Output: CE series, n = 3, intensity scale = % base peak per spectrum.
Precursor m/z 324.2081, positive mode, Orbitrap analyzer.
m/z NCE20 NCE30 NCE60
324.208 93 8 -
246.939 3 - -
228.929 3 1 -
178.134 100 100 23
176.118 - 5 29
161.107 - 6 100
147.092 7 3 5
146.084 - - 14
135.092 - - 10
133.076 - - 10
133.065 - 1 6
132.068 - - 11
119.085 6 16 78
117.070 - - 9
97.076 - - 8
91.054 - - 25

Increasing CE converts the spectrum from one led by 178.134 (C10H16N3+) to one led by 161.107 (C10H13N2+).
{"adduct": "[M+H]+", "fragments": "178.134 C10H16N3+, 176.118 C10H14N3+, 161.107 C10H13N2+, 146.084 C9H10N2+, 135.092 C8H11N2+, 132.068 C8H8N2+, 119.085 C9H11+, 91.054 C7H7+", "formula": "C20H25N3O", "smiles": "CCc1ccc(CC(=O)N2CCC(c3nccc(C)n3)CC2)cc1"}
